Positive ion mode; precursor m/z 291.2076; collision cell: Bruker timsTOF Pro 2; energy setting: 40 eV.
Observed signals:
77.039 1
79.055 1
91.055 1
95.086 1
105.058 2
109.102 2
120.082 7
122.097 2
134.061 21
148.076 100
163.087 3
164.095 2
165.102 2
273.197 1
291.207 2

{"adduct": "[M+H]+", "formula": "C17H26N2O2", "smiles": "CN(C)c1ccc(C(=O)NCC(C)(O)C2CCCC2)cc1"}
